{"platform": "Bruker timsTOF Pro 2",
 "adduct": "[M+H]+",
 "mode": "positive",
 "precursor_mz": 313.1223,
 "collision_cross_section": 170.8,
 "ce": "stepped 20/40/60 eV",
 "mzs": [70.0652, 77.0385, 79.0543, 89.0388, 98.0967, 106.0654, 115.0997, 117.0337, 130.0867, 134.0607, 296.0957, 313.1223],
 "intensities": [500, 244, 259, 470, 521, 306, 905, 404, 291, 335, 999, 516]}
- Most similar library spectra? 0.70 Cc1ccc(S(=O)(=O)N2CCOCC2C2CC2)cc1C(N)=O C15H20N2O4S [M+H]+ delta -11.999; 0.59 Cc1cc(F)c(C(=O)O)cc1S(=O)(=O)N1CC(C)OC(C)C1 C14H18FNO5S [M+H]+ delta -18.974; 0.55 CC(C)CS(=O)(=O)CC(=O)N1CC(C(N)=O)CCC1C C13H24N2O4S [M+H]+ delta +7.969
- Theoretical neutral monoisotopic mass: 312.1144
- Formula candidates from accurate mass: C14H20N2O4S (+2.1 ppm), C10H19F2N4O3P (-4.0 ppm), C15H13FN6O (+4.9 ppm), C12H19F3N2O2S (+9.9 ppm); 50 CHNOPSFCl formulas within 10 ppm
- Suggest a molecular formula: C14H20N2O4S
- Telltale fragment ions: 77.0385 = phenyl
- Which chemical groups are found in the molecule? amide; sulfonamide; benzene ring; morpholine
- Give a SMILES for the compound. Cc1ccc(S(=O)(=O)N2CC(C)OC(C)C2)cc1C(N)=O
